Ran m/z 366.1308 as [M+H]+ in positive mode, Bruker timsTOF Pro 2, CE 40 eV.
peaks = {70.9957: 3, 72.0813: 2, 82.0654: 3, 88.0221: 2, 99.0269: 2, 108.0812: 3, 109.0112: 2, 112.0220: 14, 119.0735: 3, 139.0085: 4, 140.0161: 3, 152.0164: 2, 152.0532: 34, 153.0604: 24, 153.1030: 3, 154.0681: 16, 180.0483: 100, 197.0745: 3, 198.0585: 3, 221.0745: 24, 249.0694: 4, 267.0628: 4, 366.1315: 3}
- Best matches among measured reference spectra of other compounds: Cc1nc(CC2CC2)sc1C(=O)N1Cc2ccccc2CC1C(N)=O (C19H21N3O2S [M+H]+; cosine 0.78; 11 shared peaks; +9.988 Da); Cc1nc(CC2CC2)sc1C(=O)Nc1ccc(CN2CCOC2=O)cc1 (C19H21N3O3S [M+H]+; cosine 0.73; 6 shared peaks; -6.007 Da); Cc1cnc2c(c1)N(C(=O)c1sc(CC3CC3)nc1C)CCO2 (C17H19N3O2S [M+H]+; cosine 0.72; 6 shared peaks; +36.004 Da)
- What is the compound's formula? C17H23N3O2S2
- Seeing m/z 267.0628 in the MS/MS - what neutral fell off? C5H9NO
- Which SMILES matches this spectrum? Cc1nc(CC2CC2)sc1C(=O)N1CSCC1C(=O)N(C)C1CC1
